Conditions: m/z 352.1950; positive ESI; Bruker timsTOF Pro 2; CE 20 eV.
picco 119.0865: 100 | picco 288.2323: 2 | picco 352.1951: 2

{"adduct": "[M+H]+", "formula": "C19H29NO3S", "smiles": "Cc1ccc(C)c(CS(=O)(=O)C(C)C(=O)NC2CCC(C)CC2)c1"}
